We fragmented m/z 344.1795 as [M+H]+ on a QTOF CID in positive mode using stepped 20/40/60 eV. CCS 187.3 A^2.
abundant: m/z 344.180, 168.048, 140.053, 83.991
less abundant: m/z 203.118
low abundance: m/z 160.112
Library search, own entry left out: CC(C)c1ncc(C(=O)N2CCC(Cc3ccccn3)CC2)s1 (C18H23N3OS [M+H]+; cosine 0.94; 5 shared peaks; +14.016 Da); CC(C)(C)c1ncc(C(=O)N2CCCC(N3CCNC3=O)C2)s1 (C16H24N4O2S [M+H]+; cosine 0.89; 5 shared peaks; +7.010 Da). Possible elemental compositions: C19H25N3OS (+1.1 ppm), C18H30ClNOS (-4.2 ppm), C16H23F2N3O3 (+4.3 ppm), C14H25F4N3S (+4.9 ppm), C16H26ClF4N (+9.4 ppm); 42 CHNOPSFCl formulas within 10 ppm. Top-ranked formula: C19H25N3OS. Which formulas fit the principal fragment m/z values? 168.048 C8H10NOS+, 140.053 C7H10NS+, 83.991 C3H2NS+. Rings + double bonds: 9. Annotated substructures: amide; pyridine; piperidine; thiazole. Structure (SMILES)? CC(C)(C)c1ncc(C(=O)N2CCC(Cc3ccccn3)CC2)s1. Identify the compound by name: 2-{[1-(2-tert-butyl-1,3-thiazole-5-carbonyl)piperidin-4-yl]methyl}pyridine.
